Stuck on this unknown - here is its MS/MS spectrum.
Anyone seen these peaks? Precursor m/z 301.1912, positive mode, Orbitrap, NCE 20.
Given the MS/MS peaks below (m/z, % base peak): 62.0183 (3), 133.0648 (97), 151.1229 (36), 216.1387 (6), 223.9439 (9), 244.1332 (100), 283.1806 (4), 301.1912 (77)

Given [M+H]+, one obtains M = 301.1912 - 1.0073 = 300.1839 Da.
Mass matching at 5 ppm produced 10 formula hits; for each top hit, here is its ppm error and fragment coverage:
C9H26FN6O2P +0.1 ppm, 43%
C10H26ClFN6O -0.5 ppm, 41%
C18H24N2O2 +0.5 ppm, 96%
C8H22F2N8O2 +1.8 ppm, 93%
C18H24N2O2 explains the most fragment signal, so it is taken as the formula (+0.5 ppm, 8 rings plus double bonds).
Breaking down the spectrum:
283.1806 C18H23N2O+, loss of water (H2O)
244.1332 C15H18NO2+, loss of C3H7N
216.1387 C14H18NO+, loss of C4H7NO
151.1229 C9H15N2+, loss of C9H10O2
133.0648 C9H9O+, loss of C9H16N2O
So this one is N-cyclopropyl-1-(3,5-dimethylbenzoyl)piperidine-3-carboxamide, C18H24N2O2, with SMILES Cc1cc(C)cc(C(=O)N2CCCC(C(=O)NC3CC3)C2)c1.
